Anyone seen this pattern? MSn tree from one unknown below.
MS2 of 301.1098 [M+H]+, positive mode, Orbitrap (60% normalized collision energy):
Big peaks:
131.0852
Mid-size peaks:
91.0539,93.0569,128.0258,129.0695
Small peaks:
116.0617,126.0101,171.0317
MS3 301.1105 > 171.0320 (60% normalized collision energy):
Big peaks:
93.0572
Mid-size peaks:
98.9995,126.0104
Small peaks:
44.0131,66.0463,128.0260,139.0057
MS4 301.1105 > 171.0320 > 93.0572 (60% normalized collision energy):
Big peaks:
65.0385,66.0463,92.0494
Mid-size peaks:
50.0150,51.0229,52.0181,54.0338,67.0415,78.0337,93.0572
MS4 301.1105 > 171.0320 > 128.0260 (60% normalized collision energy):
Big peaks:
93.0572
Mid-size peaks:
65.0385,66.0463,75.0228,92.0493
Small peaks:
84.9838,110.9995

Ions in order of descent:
C17H18ClN2O+ -(C10H10)-> C7H8ClN2O+ -(CHClNO)-> C6H7N+
C17H18ClN2O+ -(C10H10)-> C7H8ClN2O+ -(CHNO)-> C6H7ClN+
Q: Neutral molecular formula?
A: C17H17ClN2O
Q: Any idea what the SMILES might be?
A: O=C(Nc1ccc(Cl)cc1)NC1CCCc2ccccc21
